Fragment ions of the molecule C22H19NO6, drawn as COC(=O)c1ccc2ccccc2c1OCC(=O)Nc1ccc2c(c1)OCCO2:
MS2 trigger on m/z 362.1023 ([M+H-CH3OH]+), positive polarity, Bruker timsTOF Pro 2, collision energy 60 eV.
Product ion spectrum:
"#","M/Z","intensity"
"1","164.071","100"
"2","108.044","55"
"3","137.060","47"
"4","136.052","42"
"5","136.039","35"
"6","80.049","20"
"7","92.050","18"
"8","93.034","17"
"9","104.049","17"
"10","115.055","15"
"11","77.038","13"
Collision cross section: 185.9
